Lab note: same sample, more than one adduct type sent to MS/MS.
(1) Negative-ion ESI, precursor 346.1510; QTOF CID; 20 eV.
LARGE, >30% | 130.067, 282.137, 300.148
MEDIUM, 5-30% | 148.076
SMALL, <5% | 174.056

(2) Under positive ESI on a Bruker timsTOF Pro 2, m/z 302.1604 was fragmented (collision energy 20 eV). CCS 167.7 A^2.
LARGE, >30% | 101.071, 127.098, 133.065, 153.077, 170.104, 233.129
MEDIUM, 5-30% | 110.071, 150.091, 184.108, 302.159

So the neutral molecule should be 301.1528 from 346.1510 as [M+HCOO]-; 301.1531 from 302.1604 as [M+H]+.
Formula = C15H19N5O2
Fragments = from the [M+H]+ precursor, 233.129 C13H17N2O2+, 170.104 C6H12N5O+, 153.077 C6H9N4O+, 133.065 C9H9O+, 101.071 C4H9N2O+
Smiles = c1cccc2c1C(NC(=O)NCCCn1cncn1)C(O)C2
